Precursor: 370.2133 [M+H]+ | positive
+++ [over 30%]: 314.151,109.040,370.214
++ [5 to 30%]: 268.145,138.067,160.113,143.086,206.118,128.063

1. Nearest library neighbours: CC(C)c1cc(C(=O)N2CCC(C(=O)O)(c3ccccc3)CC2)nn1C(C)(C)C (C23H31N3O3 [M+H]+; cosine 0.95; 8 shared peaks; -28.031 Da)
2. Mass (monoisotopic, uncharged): 369.2052
3. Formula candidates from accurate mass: C21H27N3O3 (+2.1 ppm), C18H34ClF2NS (-2.3 ppm), C17H31F3NO2P (+4.3 ppm), C14H24FN9O2 (+6.3 ppm); 46 CHNOPSFCl formulas within 10 ppm
4. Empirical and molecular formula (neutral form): C21H27N3O3
5. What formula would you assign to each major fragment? 314.151 C17H20N3O3+, 268.145 C16H18N3O+, 109.040 C5H5N2O+
6. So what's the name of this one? 1-(1-tert-butyl-5-methyl-1H-pyrazole-3-carbonyl)-4-phenylpiperidine-4-carboxylic acid
7. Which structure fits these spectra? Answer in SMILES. C(C)(C)(C)n1nc(C(=O)N2CCC(C(=O)O)(c3ccccc3)CC2)cc1C
8. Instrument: Bruker timsTOF Pro 2
9. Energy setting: 20/40/60 eV combined
10. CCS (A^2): 194.0
